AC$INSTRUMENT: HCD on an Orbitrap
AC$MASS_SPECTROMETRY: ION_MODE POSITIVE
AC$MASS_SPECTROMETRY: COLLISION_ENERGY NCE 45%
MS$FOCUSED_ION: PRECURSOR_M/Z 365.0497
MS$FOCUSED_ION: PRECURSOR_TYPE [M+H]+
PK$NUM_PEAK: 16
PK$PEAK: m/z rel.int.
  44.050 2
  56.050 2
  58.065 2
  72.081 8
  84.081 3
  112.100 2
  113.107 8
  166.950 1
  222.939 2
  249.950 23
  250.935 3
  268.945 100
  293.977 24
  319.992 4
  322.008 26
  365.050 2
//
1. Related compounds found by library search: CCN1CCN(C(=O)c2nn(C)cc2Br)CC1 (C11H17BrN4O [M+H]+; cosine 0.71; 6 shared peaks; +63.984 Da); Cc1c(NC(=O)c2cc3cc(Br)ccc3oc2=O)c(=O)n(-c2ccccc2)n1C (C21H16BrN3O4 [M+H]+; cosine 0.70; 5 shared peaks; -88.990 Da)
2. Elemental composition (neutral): C16H17BrN2O3
3. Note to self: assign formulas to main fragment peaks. 322.008 C14H13BrNO3+, 293.977 C12H9BrNO3+, 249.950 C10H5BrNO2+, 113.107 C6H13N2+, 72.081 C4H10N+
4. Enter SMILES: CCN1CCN(C(=O)c2cc3cc(Br)ccc3oc2=O)CC1
